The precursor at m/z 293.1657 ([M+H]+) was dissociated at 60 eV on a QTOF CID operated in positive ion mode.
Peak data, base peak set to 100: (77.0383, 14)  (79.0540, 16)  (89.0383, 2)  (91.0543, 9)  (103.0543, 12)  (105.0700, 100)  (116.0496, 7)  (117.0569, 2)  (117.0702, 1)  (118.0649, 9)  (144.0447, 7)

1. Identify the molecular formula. C19H20N2O
2. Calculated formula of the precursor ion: C19H21N2O+
3. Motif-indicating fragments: 91.0543 = benzyl/tropylium, 77.0383 = phenyl
4. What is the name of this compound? N-[1-(4-methylphenyl)propyl]-1H-indole-3-carboxamide
5. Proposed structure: CCC(NC(=O)c1c[nH]c2ccccc12)c1ccc(C)cc1
